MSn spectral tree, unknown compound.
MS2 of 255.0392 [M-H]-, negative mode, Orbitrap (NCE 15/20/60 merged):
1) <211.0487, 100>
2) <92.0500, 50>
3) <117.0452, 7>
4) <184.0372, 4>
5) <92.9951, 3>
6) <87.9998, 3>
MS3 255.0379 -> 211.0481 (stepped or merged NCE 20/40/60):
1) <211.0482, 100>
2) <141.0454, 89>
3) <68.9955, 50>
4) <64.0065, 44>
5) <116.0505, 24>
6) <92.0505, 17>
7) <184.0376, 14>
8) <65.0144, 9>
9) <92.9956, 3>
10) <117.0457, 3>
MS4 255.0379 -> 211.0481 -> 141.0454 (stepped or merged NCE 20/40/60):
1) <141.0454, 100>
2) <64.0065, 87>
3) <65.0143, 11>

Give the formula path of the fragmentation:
C11H6F3N2O2- -(CO2)-> C10H6F3N2- -(CHF3)-> C9H5N2-
formula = C11H7F3N2O2
smiles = O=C(O)c1cnn(-c2ccccc2)c1C(F)(F)F
